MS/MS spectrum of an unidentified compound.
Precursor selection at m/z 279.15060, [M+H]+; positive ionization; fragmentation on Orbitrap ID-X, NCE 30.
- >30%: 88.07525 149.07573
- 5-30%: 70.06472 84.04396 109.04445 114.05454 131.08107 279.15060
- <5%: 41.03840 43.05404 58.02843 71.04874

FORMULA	C15H19FN2O2
SMILES	O=C(NC1CC(c2ccccc2F)C1)N1CC(CO)C1
NAME	3-(hydroxymethyl)-N-[(1r,3r)-3-(2-fluorophenyl)cyclobutyl]azetidine-1-carboxamide
